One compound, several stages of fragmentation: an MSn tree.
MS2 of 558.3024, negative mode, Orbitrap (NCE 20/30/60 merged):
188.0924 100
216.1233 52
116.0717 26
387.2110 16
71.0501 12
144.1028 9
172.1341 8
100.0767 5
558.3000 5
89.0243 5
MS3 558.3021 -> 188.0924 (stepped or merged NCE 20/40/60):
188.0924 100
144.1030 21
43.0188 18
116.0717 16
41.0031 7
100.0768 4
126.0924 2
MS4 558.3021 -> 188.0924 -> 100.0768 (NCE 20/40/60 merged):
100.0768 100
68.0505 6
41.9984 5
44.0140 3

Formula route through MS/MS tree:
C26H44N3O10- -(C18H30N2O6)-> C8H14NO4- -(C3H4O3)-> C5H10NO-
Question: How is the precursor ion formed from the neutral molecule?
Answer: [M-H]-
Question: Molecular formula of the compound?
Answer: C26H45N3O10
Question: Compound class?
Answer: Depsipeptides
Question: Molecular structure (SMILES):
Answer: CC(O)C(=O)NC(C(=O)OC(C(=O)NC(C(=O)OC(C)C(=O)NC(C(=O)O)C(C)C)C(C)C)C(C)C)C(C)C
